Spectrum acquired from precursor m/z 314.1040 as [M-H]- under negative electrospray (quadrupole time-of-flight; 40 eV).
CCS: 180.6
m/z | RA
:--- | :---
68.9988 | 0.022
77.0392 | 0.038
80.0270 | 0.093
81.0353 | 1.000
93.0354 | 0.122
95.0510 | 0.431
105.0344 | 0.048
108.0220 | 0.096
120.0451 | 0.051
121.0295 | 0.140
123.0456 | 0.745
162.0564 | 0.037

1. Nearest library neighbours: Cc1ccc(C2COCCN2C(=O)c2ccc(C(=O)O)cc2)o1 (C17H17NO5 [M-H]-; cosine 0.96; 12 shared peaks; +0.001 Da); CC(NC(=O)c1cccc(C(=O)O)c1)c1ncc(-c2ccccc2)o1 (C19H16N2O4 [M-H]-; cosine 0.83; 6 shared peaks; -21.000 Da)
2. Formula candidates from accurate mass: C12H20F3NO3S (-1.0 ppm), C10H14F5N5O (-1.8 ppm), C17H17NO5 (+1.9 ppm), C14H21NO5S (-8.8 ppm); 45 CHNOPSFCl formulas within 10 ppm
3. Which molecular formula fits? C17H17NO5
4. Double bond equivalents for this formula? 10
5. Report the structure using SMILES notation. Cc1ccc(C2COCCN2C(=O)c2cccc(C(=O)O)c2)o1
